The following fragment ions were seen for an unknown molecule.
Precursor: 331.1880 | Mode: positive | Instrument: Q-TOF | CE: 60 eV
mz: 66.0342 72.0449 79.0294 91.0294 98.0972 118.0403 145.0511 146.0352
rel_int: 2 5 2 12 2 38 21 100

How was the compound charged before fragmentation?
[M+H]+
Composition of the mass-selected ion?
C16H23N6O2+
Assigned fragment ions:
146.0352 C7H4N3O+; 145.0511 C7H5N4+; 118.0403 C6H4N3+; 72.0449 C3H6NO+
Calculated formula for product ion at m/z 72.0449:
C3H6NO+
Neutral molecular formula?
C16H22N6O2
Functional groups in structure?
amide; urea; piperazine; pyrazole; pyrimidine
Structure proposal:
CN(C)C(=O)N1CCN(C(=O)c2cnn3cccnc23)C(C)(C)C1
